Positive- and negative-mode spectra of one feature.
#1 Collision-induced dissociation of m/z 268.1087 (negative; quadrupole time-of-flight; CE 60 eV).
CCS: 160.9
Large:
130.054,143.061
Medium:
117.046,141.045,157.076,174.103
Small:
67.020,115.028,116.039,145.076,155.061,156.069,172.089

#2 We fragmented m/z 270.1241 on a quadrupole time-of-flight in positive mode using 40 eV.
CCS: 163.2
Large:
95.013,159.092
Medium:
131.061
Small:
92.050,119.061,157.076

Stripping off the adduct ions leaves 269.1160 from 268.1087 as [M-H]-; 269.1168 from 270.1241 as [M+H]+.
1. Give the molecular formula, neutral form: C15H15N3O2
2. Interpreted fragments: from the [M+H]+ precursor, 159.092 C10H11N2+, 131.061 C8H7N2+, 119.061 C7H7N2+, 95.013 C5H3O2+, 92.050 C6H6N+
3. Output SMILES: O=C(NCCCc1nc2ccccc2[nH]1)c1ccoc1
